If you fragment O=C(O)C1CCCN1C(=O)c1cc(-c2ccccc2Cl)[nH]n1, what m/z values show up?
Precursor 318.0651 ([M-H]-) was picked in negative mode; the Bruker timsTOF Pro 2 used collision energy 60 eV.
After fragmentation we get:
* (113.0268,0.10)
* (114.0339,0.32)
* (139.0302,0.17)
* (140.0379,0.14)
* (141.0452,0.14)
* (174.9958,0.11)
* (177.0221,0.20)
* (188.0832,0.11)
* (204.0090,0.07)
* (212.0824,0.08)
* (238.0987,1.00)
* (274.0764,0.12)
